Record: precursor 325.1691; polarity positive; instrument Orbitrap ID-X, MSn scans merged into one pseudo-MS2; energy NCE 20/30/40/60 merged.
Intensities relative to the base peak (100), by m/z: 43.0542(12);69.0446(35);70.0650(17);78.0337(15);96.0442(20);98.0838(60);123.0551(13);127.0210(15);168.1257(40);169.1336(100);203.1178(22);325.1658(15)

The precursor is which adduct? [M+H]+. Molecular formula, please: C15H24N4O2S. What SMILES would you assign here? CCCc1nnsc1C(=O)N1CCCN(C2CCOC2)CC1.
